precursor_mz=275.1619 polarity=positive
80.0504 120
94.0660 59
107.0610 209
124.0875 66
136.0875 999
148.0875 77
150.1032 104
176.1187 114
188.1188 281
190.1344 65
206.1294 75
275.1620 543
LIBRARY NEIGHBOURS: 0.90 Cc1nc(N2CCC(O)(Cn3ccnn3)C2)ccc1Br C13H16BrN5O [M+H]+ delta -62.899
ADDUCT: [M+H]+
FORMULA: C13H18N6O
SMILES: Cc1cnc(N2CCC(O)(Cn3ccnn3)C2)nc1C
NAME: 1-(4,5-dimethylpyrimidin-2-yl)-3-[(1H-1,2,3-triazol-1-yl)methyl]pyrrolidin-3-ol
INSTRUMENT: Bruker timsTOF Pro 2
COLLISION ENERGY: 20/40/60 eV combined
CCS: 159.6
